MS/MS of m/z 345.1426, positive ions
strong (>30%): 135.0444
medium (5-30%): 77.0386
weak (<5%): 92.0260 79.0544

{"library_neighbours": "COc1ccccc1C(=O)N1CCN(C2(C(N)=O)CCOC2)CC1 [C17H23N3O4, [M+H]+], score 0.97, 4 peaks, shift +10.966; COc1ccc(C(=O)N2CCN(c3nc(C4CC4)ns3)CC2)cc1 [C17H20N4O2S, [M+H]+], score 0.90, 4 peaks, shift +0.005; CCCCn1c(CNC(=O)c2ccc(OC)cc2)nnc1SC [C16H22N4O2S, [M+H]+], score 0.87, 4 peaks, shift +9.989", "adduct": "[M+H]+", "formula": "C16H19F3N2O3", "fragments": "135.0444 C8H7O2+, 77.0386 C6H5+", "smiles": "COc1ccccc1C(=O)N1CC(NC(C)=O)CCC1C(F)(F)F", "instrument": "Bruker timsTOF Pro 2", "collision_energy": "40 eV", "ccs": "169.8"}
